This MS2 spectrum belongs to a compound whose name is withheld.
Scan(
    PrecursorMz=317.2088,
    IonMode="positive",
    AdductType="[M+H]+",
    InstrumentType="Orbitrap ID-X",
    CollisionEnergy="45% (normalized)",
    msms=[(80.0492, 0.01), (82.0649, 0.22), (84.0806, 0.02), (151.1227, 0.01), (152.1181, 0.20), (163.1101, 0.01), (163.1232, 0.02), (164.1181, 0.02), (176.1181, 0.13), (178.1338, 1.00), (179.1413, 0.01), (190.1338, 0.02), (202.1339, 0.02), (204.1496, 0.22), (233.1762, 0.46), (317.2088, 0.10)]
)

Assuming [M+H]+, what neutral mass results? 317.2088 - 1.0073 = 316.2015 Da.
Formula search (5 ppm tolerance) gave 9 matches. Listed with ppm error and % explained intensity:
C16H24N6O +1.2 ppm, 100%
C13H25FN6O2 -2.5 ppm, 64%
C14H29N4O2P -4.1 ppm, 64%
Final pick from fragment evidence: C16H24N6O, at +1.2 ppm, RDBE 8.
Explained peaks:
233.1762 C13H21N4+, loss of C3H4N2O
204.1496 C12H18N3+, loss of C4H7N3O
178.1338 C10H16N3+, loss of C6H9N3O
176.1181 C10H14N3+, loss of C6H11N3O
152.1181 C8H14N3+, loss of C8H11N3O
82.0649 C5H8N+, loss of C11H17N5O
Structural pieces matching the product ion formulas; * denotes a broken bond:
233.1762 *CN1CCN(c2nc(C)nc(C)c2CC)CC1
204.1496 *CCN(CC*)c1nc(C)nc(C)c1CC
152.1181 *N(*)c1nc(C)nc(C)c1CC
The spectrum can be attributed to 5-ethyl-2,4-dimethyl-6-{4-[(5-methyl-1,3,4-oxadiazol-2-yl)methyl]piperazin-1-yl}pyrimidine, C16H24N6O, CCc1c(C)nc(C)nc1N1CCN(Cc2nnc(C)o2)CC1.
